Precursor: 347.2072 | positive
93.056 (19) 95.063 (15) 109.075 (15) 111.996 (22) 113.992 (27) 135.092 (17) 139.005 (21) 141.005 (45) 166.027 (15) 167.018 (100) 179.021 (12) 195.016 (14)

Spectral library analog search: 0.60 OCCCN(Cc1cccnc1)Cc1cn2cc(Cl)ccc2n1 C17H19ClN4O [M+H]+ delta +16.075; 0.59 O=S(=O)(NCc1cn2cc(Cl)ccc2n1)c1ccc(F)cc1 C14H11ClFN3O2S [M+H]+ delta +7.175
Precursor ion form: [M+H]+
Formula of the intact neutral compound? C18H26N4O3
Main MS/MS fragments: 135.092 C8H11N2+, 109.075 C6H9N2+
Compute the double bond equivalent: 8
Annotation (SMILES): C(=O)(NCC1CCN(CCN(C)C)CC1)c1cc(-c2ccco2)on1
Which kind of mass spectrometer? Bruker timsTOF Pro 2
CE: 60 eV
Collision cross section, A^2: 186.8
